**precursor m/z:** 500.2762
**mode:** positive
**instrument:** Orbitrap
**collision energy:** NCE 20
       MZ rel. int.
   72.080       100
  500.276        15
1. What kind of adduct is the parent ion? [M+H]+
2. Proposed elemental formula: C28H33N7O2
3. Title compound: osimertinib
4. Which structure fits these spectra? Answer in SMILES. C=CC(=O)Nc1cc(Nc2nccc(-c3cn(C)c4ccccc34)n2)c(OC)cc1N(C)CCN(C)C
